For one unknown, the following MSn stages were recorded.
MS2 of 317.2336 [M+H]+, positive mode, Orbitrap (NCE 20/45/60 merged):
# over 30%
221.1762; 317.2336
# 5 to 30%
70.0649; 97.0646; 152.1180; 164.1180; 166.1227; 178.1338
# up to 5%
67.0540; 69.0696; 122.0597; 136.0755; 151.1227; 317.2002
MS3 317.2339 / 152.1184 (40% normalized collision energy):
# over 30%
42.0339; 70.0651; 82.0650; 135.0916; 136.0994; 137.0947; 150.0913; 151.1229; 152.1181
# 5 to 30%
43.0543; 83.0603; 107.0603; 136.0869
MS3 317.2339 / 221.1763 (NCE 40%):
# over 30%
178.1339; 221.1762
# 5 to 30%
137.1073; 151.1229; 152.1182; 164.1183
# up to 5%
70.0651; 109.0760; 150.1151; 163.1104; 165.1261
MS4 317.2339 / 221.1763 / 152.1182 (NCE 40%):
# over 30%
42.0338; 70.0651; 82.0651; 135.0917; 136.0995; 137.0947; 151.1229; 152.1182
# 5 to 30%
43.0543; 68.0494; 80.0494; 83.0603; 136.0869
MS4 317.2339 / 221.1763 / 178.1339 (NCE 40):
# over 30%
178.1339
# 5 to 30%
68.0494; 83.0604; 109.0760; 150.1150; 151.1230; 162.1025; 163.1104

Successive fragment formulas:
C18H29N4O+, minus C10H15NO gives C8H14N3+
C18H29N4O+, minus C6H8O gives C12H21N4+, minus C4H7N gives C8H14N3+
C18H29N4O+, minus C6H8O gives C12H21N4+, minus C2H5N gives C10H16N3+
Q: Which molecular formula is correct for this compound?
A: C18H28N4O
Q: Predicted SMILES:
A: Cc1cc(N2CCN(C(=O)C3CC3(C)C)CC2)nc(C(C)C)n1
